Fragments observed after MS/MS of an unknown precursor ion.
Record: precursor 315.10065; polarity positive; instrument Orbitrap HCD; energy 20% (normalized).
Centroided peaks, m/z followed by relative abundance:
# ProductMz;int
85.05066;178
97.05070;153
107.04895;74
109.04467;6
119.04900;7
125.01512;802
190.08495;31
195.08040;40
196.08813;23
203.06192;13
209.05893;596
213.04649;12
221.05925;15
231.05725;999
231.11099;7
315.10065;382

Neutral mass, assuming [M+H]+: 315.10065 - 1.0073 = 314.0934 Da.
Accurate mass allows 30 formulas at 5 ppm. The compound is C16H15ClN4O (-0.2 ppm, 11 rings plus double bonds).
Key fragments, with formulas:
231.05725 C14H12ClO+, loss of C2H4N4
195.08040 C14H11O+, loss of C2H5ClN4
190.08495 C9H10N4O+, loss of C7H6Cl
125.01512 C7H6Cl+, loss of C9H10N4O; chlorobenzyl
107.04895 C7H7O+, loss of C9H9ClN4
97.05070 C3H5N4+, loss of C13H11ClO
85.05066 C2H5N4+, loss of C14H11ClO
Candidate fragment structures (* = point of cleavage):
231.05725 *Cc1ccccc1OCc1cccc(Cl)c1
195.08040 *Cc1ccccc1OCc1cccc(*)c1
190.08495 *Oc1ccccc1CNc1ncn[nH]1
125.01512 *Cc1cccc(Cl)c1
Our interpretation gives N-{2-[(3-chlorobenzyl)oxy]benzyl}-1H-1,2,4-triazol-3-amine (C16H15ClN4O): Clc1cccc(COc2ccccc2CNc2ncn[nH]2)c1
